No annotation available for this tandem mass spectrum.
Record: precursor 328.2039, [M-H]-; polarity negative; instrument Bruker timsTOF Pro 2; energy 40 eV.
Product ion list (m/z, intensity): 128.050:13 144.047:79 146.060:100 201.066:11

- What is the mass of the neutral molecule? 329.2103
- Precursor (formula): C19H26N3O2-
- Which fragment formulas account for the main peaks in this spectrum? 201.066 C11H9N2O2-, 146.060 C9H8NO-, 144.047 C9H6NO-, 128.050 C9H6N-
- What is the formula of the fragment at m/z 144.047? C9H6NO-
- Which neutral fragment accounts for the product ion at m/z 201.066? C8H17N
- Top-ranked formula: C19H27N3O2
- What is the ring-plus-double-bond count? 8
- Which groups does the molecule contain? lactam; urea; benzene ring
- Name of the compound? 1-cycloheptyl-1-methyl-3-[(2-oxo-1,2,3,4-tetrahydroquinolin-4-yl)methyl]urea
- In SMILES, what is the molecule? CN(C(=O)NCC1CC(=O)Nc2ccccc21)C1CCCCCC1
